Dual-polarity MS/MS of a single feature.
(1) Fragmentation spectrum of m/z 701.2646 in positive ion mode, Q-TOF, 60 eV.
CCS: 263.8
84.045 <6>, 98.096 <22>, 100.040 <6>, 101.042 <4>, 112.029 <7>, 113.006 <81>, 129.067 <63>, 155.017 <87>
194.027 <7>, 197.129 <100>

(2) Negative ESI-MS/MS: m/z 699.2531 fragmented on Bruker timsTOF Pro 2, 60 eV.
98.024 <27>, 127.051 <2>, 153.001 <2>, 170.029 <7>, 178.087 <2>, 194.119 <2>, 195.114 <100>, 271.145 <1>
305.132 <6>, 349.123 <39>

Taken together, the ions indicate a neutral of 350.1287 from 701.2646 as [2M+H]+; 350.1302 from 699.2531 as [2M-H]-.
FORMULA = C17H22N2O4S
FRAGMENTS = from the [2M-H]- precursor, 349.123 C17H21N2O4S-, 195.114 C10H15N2O2-, 170.029 C7H8NO2S-, 98.024 C4H4NO2-
SMILES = O=C(O)CC(NC(=O)C1CC(=O)N(C2CCCC2)C1)c1cccs1
NAME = 3-[(1-cyclopentyl-5-oxopyrrolidin-3-yl)formamido]-3-(thiophen-2-yl)propanoic acid
